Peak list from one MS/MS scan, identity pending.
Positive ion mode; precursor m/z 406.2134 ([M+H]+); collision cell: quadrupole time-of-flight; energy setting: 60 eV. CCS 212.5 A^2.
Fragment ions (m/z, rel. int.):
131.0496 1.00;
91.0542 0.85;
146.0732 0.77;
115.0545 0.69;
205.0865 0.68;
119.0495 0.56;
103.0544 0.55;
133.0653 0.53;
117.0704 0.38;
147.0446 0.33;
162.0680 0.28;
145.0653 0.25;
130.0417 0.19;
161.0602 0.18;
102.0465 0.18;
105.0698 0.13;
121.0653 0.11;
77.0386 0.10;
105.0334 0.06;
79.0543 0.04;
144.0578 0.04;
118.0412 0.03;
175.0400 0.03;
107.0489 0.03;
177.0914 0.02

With [M+H]+ as the ion type, we get M = 406.2134 - 1.0073 = 405.2061.
My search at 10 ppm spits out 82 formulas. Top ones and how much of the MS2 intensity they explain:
C17H27N9OS +0.5 ppm, 100%
C21H28FN3O4 -0.6 ppm, 100%
C22H32NO4P -1.9 ppm, 100%
C24H27N3O3 +2.2 ppm, 100%
C23H32ClNO3 -2.3 ppm, 100%
Rather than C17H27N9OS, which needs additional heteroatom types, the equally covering C24H27N3O3 is selected (+2.2 ppm, RDBE 13).
Product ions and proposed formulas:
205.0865 C12H13O3+, loss of C12H15N3
131.0496 C9H7O+, loss of C15H21N3O2
119.0495 C8H7O+, loss of C16H21N3O2
115.0545 C9H7+, loss of C15H21N3O3
91.0542 C7H7+, loss of C17H21N3O3; benzyl/tropylium
Our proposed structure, C=CCc1cc(C(=O)N2CCN(Cc3ccc(C#N)cc3)CC2)cc(OC)c1OC, matches the formula C24H27N3O3.
